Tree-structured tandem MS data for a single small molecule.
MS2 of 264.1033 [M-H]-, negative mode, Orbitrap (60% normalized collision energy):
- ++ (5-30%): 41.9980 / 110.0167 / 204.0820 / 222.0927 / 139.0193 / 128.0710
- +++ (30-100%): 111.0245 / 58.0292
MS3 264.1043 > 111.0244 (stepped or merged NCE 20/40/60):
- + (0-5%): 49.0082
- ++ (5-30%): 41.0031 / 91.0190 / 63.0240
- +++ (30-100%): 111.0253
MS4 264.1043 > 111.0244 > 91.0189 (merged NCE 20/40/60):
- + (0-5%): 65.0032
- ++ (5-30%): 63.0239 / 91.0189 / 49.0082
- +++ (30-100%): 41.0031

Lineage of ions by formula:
C14H15FNO3- -(C5H12FNO3)-> C9H3-
Formula	C14H16FNO3
Smiles	CC(=O)N1CCC(C(=O)c2cc(F)ccc2O)CC1
